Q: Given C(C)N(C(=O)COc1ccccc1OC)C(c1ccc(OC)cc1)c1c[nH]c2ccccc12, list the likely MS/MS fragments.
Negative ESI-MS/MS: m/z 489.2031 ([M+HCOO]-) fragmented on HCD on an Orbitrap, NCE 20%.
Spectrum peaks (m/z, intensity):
148.076 100
176.070 53
208.096 14
